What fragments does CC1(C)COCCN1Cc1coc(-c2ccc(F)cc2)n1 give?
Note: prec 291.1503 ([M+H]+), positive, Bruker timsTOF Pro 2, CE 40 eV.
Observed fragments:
121.045:1000; 148.056:174 C9H7FN+; 176.051:85 C10H7FNO+; 101.039:60
Collision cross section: 167.6
